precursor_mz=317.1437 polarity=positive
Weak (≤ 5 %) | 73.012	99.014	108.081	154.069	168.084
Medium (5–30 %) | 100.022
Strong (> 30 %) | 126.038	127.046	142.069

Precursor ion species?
[M+H]+
Composition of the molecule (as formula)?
C16H20N4OS
What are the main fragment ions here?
142.069 C7H12NS+, 127.046 C6H9NS+, 126.038 C6H8NS+, 100.022 C4H6NS+
Which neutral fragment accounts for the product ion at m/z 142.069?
C9H9N3O
Which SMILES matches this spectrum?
[nH]1cc(C#N)cc1C(=O)N(C)C(C)c1sc(C(C)C)nc1C
Instrument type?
Bruker timsTOF Pro 2
Energy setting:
60 eV
Collision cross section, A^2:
184.5
